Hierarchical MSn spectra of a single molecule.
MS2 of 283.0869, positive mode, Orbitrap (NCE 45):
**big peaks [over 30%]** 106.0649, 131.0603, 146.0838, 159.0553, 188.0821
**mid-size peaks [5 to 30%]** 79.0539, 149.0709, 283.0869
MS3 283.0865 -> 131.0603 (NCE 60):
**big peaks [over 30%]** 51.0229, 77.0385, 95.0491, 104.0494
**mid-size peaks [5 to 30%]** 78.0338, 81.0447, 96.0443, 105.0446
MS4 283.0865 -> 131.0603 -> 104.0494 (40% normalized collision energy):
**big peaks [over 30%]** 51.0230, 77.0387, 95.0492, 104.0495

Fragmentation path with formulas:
C11H15N4O3S+ -(C3H8N2O3S)-> C8H7N2+ -(CHN)-> C7H6N+
ADDUCT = [M+H]+
FORMULA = C11H14N4O3S
SMILES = O=S(N)(=O)CCNC(=O)c1ccc2cncn2c1C
